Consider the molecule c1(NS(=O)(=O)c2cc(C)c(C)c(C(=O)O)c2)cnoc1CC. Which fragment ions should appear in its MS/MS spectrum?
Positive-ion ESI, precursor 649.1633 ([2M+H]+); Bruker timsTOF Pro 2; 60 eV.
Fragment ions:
```
(149.0604, 100) C9H9O2+
(197.0276, 36) C9H9O3S+
(178.0866, 14)
(104.0632, 9) C8H8+
(160.0775, 7)
(107.0865, 5) C8H11+
(112.0634, 5) C5H8N2O+
(179.0136, 4)
(177.0655, 4)
```
Collision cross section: 236.2
